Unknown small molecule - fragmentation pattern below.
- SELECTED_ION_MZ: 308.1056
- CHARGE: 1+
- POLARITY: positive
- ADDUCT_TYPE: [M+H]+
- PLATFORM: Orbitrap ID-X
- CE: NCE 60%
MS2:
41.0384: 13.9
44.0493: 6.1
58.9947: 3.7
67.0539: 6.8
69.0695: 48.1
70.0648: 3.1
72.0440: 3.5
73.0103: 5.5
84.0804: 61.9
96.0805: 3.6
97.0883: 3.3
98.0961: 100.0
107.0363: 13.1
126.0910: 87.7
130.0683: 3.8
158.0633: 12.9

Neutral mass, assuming [M+H]+: 308.1056 - 1.0073 = 307.0983 Da.
Within 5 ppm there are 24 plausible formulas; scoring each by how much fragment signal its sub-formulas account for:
C10H21F3NO2PS +0.2 ppm, 97%
C9H18ClN7OS +0.4 ppm, 100%
C8H18N7O2PS +1.0 ppm, 100%
C9H17F4N3O2S +1.8 ppm, 97%
C14H17N3O3S -2.4 ppm, 100%
Rather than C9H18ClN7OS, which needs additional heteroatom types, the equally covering C14H17N3O3S is selected (-2.4 ppm, RDBE 8).
Peak-by-peak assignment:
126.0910 C7H12NO+, loss of C7H6N2O2S
98.0961 C6H12N+, loss of C8H6N2O3S
84.0804 C5H10N+, loss of C9H8N2O3S; tetrahydropyridinium (piperidine type)
69.0695 C5H9+, loss of C9H9N3O3S
41.0384 C3H5+, loss of C11H13N3O3S
Which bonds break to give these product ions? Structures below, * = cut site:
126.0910 *CC1CCCN(C)C1=O
Verdict: 1-methyl-3-({[5-(2-methylfuran-3-yl)-1,3,4-oxadiazol-2-yl]sulfanyl}methyl)piperidin-2-one, formula C14H17N3O3S, SMILES Cc1occc1-c1nnc(SCC2CCCN(C)C2=O)o1.
